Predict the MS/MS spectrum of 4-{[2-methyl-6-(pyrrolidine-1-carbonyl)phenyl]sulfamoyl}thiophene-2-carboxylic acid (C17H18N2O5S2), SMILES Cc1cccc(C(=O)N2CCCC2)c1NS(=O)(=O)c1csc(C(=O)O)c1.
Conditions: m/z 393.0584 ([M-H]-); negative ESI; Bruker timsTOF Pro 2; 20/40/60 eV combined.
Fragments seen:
<pre>
393.0615;4
349.0692;100
214.0314;3
146.9579;32
131.0607;2
83.0010;3
82.9969;19
</pre>
CCS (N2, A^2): 180.9
